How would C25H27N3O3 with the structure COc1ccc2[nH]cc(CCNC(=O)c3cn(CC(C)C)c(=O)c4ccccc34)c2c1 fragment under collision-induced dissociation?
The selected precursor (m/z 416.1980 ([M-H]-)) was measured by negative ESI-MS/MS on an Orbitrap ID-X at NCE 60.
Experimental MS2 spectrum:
41.9979 / 1.000
144.0443 / 0.927
145.0521 / 0.219
198.0909 / 0.043
157.0523 / 0.037
159.0313 / 0.023
